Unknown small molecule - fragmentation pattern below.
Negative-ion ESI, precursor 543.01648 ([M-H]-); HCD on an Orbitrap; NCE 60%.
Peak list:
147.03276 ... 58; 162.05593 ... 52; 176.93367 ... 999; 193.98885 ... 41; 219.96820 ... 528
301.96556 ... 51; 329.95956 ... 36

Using [M-H]-, the arithmetic 543.01648 + 1.0073 gives 544.0238 Da for M.
Formula: C23H17Cl2F3N2O4S, -0.1 ppm, RDBE 14 (one of 397 candidates at 5 ppm).
Which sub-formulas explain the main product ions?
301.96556 C12H4ClF3NOS-, loss of C11H12ClNO3
219.96820 C7HF3NO2S-, loss of C16H15Cl2NO2
193.98885 C6H3F3NOS-, loss of C17H13Cl2NO3
176.93367 C6H3Cl2S-, loss of C17H13F3N2O4
162.05593 C9H8NO2-, loss of C14H8Cl2F3NO2S
Result: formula C23H17Cl2F3N2O4S, SMILES COc1cc2c(cc1OC)CN(C(=O)c1c(Sc3c(Cl)cccc3Cl)cc(C(F)(F)F)[nH]c1=O)C2
